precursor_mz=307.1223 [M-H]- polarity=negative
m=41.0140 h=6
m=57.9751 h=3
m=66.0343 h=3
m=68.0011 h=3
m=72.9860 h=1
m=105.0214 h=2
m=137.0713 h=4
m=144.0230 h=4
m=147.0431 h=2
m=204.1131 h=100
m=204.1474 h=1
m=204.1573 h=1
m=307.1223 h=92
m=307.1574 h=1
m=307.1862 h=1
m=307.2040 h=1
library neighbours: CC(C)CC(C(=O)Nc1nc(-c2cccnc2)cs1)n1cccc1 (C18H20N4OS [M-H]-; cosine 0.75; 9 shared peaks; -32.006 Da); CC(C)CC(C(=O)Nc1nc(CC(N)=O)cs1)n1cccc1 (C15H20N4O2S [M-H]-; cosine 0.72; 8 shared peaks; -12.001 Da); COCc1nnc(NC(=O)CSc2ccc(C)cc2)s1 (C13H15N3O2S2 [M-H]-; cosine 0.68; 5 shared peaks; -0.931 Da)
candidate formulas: C13H22ClFN2O3 (-2.3 ppm), C14H17FN4O3 (+3.6 ppm), C14H20N4O2S (-3.6 ppm), C8H19F3N4O5 (-3.8 ppm), C12H14F2N8 (-4.5 ppm); 16 CHNOPSFCl formulas within 5 ppm
formula: C14H20N4O2S
fragments: 144.0230 C4H6N3OS-; 137.0713 C7H9N2O-
name: N-[5-(methoxymethyl)-1,3,4-thiadiazol-2-yl]-4-methyl-2-(1H-pyrrol-1-yl)pentanamide
smiles: n1nc(NC(=O)C(CC(C)C)n2cccc2)sc1COC
instrument: Orbitrap ID-X
collision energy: merged NCE 20/45/60
